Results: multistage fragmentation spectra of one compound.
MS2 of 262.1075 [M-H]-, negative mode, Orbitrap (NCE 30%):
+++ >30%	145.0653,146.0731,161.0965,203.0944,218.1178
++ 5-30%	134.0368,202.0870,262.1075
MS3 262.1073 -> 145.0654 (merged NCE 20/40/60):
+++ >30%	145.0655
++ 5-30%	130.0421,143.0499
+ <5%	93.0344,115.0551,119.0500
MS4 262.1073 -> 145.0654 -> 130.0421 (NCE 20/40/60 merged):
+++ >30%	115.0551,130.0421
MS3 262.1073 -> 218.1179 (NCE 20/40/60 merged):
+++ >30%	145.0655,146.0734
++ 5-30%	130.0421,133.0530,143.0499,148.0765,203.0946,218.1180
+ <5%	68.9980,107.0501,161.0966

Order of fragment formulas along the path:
C14H16NO4- -(C4H7NO3)-> C10H9O- -(CH3)-> C9H6O-
C14H16NO4- -(CO2)-> C13H16NO2-
- Which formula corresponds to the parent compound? C14H17NO4
- Structure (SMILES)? COc1ccc(C2C(C(=O)O)CCC(=O)N2C)cc1
